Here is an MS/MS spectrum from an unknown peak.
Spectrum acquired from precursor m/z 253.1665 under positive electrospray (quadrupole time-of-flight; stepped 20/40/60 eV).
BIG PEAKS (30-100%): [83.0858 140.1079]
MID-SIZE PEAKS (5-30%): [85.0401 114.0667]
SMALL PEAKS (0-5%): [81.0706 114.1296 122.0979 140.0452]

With [M+H]+ as the ion type, we get M = 253.1665 - 1.0073 = 252.1592.
Of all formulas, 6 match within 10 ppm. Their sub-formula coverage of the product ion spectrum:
C9H21FN4O3 -2.2 ppm, 53%
C12H20N4O2 +2.4 ppm, 100%
C10H25N2O3P -4.2 ppm, 58%
C11H25ClN2O2 -4.9 ppm, 1%
C7H21ClN8 +5.8 ppm, 53%
C12H20N4O2 explains the most fragment signal, so it is taken as the formula (+2.4 ppm, 5 rings plus double bonds).
Given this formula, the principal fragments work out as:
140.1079 C8H14NO+, loss of C4H7N3O
114.0667 C4H8N3O+, loss of C8H13NO
85.0401 C3H5N2O+, loss of C9H16N2O
83.0858 C6H11+, loss of C6H10N4O2
Fragment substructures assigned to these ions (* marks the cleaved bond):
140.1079 *C(=O)N(C)C1CCCCC1
114.0667 *NCc1nc(C)no1
85.0401 *c1nc(C)no1
83.0858 *C1CCCCC1
Compound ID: 1-cyclohexyl-1-methyl-3-[(3-methyl-1,2,4-oxadiazol-5-yl)methyl]urea; molecular formula C12H20N4O2; SMILES Cc1noc(CNC(=O)N(C)C2CCCCC2)n1
